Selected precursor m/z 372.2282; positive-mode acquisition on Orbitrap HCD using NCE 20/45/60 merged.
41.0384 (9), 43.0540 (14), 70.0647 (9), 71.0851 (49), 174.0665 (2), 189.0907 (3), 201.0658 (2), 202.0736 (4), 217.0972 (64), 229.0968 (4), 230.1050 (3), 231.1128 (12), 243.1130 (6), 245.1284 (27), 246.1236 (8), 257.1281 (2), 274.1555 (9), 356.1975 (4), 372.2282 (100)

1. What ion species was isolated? [M+H]+
2. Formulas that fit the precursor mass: C21H29N3O3 (+0.1 ppm), C14H29N9OS (-1.8 ppm), C16H32F3N3OS (-2.4 ppm); 22 CHNOPSFCl formulas within 5 ppm
3. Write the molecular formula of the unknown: C21H29N3O3
4. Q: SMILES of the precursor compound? c12cc(-c3ccc(OC)c(OC)c3)nn1CCCN(C(=O)C(CC)CC)C2
5. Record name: 1-[2-(3,4-DIMETHOXYPHENYL)-4H,5H,6H,7H,8H-PYRAZOLO[1,5-A][1,4]DIAZEPIN-5-YL]-2-ETHYLBUTAN-1-ONE
